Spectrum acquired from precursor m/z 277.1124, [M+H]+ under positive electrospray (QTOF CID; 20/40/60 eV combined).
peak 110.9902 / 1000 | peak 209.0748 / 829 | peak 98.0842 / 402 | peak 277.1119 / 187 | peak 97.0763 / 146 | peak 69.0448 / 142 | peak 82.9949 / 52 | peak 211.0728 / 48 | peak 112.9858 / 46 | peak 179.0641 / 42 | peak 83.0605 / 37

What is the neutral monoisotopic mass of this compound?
276.1045
Which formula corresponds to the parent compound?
C13H16N4OS
Fragmentation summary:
209.0748 C10H13N2OS+, 179.0641 C9H11N2S+, 110.9902 C5H3OS+, 98.0842 C5H10N2+, 97.0763 C5H9N2+, 83.0605 C4H7N2+, 82.9949 C4H3S+, 69.0448 C3H5N2+
List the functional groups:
amide; tertiary amine; piperazine; thiophene; imidazole
Can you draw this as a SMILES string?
CN1CCN(C(=O)c2cccs2)CC1c1ncc[nH]1
